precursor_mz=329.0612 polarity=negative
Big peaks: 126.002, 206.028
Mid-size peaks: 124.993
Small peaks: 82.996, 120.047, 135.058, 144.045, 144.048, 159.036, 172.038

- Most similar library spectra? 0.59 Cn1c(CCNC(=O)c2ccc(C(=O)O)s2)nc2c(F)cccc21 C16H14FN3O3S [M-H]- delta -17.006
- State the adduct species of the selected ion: [M-H]-
- Candidate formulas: C13H21ClF2OS2 (-1.7 ppm), C16H14N2O4S (+3.2 ppm), C18H15ClO4 (+7.8 ppm), C10H16ClF5O4 (+8.3 ppm); 96 CHNOPSFCl formulas within 10 ppm
- Formula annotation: C16H14N2O4S
- What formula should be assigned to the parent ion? C16H13N2O4S-
- Formula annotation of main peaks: 206.028 C10H8NO2S-, 126.002 C5H4NOS-, 82.996 C4H3S-
- Double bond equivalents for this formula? 11
- Give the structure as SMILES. O=C(NCc1ccco1)c1ccc(C(=O)NCc2ccco2)s1
- Proper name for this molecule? N2,N5-bis[(furan-2-yl)methyl]thiophene-2,5-dicarboxamide
- MS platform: Bruker timsTOF Pro 2
- Collision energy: 40 eV
- Collision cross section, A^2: 185.6
